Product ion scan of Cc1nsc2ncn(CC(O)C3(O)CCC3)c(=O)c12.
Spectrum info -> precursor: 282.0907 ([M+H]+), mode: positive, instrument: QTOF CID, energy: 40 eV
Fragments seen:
# mz,intensity
99.986,3
125.018,4
126.997,22
141.013,23
168.023,100
282.090,3
